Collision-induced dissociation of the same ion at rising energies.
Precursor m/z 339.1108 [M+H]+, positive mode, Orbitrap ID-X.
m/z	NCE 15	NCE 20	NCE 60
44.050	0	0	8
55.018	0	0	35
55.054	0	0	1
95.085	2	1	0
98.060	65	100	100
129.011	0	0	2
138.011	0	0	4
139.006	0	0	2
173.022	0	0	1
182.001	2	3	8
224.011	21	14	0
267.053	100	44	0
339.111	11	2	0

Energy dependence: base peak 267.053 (C12H12ClN2O3+) at low CE -> 98.060 (C5H8NO+) at high CE.
Q: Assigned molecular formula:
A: C16H19ClN2O4
Q: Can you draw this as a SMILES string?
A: CC1(C)COCCN1C(=O)CCn1c(=O)oc2cc(Cl)ccc21
